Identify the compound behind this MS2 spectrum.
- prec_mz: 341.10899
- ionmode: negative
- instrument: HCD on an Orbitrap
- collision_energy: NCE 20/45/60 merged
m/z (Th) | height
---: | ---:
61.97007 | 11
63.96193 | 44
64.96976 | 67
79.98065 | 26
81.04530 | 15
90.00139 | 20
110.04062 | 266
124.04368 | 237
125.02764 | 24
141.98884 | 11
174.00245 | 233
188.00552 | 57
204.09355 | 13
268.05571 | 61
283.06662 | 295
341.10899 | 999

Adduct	[M-H]-
Neutral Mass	342.1162
Fragments	283.06662 C11H12FN4O2S-; 174.00245 C9H4NOS-; 124.04368 C3H10NO2S-; 110.04062 C6H5FN-; 64.96976 HO2S-
Formula	C14H19FN4O3S
Smiles	CC(CO)NS(=O)(=O)c1cc(F)ccc1NCc1ccn(C)n1
